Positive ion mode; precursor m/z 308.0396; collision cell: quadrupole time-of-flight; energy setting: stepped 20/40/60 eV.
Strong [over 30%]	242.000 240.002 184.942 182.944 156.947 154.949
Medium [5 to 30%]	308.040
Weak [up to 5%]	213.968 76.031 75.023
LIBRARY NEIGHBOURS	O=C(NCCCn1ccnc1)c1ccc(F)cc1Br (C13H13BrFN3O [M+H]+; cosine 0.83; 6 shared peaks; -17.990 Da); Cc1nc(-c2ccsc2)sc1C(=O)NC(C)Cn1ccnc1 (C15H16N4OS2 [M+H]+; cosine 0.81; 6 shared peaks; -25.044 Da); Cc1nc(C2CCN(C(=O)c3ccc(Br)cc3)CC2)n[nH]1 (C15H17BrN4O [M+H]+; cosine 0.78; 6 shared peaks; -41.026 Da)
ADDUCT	[M+H]+
FORMULA	C13H14BrN3O
FRAGMENTS	240.002 C10H11BrNO+, 182.944 C7H4BrO+, 154.949 C6H4Br+
SMILES	c1nccn1CCCNC(=O)c1ccc(Br)cc1
